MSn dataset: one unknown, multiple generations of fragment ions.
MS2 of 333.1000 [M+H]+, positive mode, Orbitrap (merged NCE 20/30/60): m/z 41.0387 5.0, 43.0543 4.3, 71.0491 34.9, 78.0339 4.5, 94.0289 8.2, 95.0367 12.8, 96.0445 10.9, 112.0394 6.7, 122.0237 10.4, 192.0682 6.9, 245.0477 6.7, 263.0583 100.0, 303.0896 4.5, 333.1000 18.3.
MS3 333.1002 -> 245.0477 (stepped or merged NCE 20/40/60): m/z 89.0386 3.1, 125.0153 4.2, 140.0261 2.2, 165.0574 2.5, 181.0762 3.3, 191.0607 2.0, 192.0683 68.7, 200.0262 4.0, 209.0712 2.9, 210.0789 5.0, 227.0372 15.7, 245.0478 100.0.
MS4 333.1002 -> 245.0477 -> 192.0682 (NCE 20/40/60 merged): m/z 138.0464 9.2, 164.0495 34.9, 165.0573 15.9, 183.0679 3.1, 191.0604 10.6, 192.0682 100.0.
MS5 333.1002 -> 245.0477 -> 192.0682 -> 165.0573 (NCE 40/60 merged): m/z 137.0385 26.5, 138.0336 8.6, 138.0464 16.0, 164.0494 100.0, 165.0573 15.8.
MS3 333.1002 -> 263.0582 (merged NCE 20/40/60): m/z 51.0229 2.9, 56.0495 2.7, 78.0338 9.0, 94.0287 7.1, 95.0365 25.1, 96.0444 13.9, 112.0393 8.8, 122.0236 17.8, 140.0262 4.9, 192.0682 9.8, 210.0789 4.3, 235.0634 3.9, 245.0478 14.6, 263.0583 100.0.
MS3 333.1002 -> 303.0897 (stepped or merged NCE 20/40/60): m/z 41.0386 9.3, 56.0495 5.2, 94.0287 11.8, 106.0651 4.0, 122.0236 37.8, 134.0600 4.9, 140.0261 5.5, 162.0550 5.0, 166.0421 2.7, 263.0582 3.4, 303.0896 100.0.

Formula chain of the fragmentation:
C17H18ClN2O3+ -(C4H8O2)-> C13H10ClN2O+ -(ClH2O)-> C13H8N2+ -(CHN)-> C12H7N+
C17H18ClN2O3+ -(C4H6O)-> C13H12ClN2O2+
C17H18ClN2O3+ -(CH2O)-> C16H16ClN2O2+
{"formula": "C17H17ClN2O3", "smiles": "Cc1ccc(Cl)cc1NC(=O)c1ccnc(OC2CCOC2)c1"}
